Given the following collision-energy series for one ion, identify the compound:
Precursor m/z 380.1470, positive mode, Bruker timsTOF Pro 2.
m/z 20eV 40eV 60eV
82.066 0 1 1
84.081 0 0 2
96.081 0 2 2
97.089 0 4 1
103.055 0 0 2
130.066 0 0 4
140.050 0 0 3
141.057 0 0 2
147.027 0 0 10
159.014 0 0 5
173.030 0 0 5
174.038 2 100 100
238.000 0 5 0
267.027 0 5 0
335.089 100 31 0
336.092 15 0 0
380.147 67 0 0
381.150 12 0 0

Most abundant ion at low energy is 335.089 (C16H19N2O2S2+); at high energy it is 174.038 (C10H8NS+).
So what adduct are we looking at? [M+H]+. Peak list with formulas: 335.089 C16H19N2O2S2+, 174.038 C10H8NS+. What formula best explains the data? C18H25N3O2S2. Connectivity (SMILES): CCNCC1CCN(S(=O)(=O)c2cccc(-c3nc(C)cs3)c2)CC1. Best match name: ethyl({1-[3-(4-methyl-1,3-thiazol-2-yl)benzenesulfonyl]piperidin-4-yl}methyl)amine.
